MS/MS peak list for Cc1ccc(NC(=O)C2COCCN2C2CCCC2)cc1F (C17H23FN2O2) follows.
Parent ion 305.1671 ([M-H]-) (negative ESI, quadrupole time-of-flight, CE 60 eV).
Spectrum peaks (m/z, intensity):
124.0560 (100) <C7H7FN->, 103.0424 (19) <C7H5N->, 104.0509 (12) <C7H6N->
CCS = 177.5
